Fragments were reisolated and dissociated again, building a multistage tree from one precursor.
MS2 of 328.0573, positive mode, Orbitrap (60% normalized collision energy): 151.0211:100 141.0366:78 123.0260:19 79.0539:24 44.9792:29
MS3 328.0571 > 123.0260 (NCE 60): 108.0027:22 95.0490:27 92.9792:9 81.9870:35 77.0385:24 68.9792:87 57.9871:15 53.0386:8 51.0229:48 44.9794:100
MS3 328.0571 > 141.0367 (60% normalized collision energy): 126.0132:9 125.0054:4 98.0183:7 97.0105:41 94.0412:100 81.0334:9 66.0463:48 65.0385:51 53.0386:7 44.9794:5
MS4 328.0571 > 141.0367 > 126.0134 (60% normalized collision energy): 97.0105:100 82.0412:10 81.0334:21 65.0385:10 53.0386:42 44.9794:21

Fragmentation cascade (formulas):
C16H14N3OS2+ -(C9H7N3OS)-> C7H7S+
ADDUCT: [M+H]+
FORMULA: C16H13N3OS2
SMILES: CSc1cccc(C(=O)Nc2nc(-c3ccccn3)cs2)c1
